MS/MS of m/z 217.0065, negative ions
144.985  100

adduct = [M-H]-
candidate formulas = C4H9Cl2FN4O (+0.1 ppm), C5H6F4N2OS (+0.4 ppm), C9H8ClFO3 (-3.8 ppm), C10H3FN2O3 (+4.6 ppm); 10 CHNOPSFCl formulas within 5 ppm
formula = C9H8ClFO3
smiles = CC(Oc1ccc(F)cc1Cl)C(=O)O
name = 2-(2-chloro-4-fluorophenoxy)propanoic acid
instrument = Orbitrap ID-X
collision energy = 20% (normalized)
